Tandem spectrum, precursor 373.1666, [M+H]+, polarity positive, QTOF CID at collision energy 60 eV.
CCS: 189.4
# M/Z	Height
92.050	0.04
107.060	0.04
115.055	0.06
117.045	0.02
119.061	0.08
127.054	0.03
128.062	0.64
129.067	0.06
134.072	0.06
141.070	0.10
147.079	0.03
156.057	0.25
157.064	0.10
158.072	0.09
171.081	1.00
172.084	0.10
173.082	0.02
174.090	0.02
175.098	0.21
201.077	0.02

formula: C22H20N4O2
groups: amide, methoxy, benzene ring
smiles: COc1ccc2cccc(CC(=O)Nc3cccc(-c4n[nH]c(C)n4)c3)c2c1
